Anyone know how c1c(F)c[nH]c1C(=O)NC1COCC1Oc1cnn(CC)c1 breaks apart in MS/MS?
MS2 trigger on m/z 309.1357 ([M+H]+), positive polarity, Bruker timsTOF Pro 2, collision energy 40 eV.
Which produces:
84.0249 13
85.0402 9
86.0606 21
97.0401 10
111.0559 8
112.0199 77
113.0714 100
114.0554 13
125.0712 35
139.0869 12
151.0873 17
155.0820 9
169.0979 11
181.0776 14
181.0974 12
198.1240 32
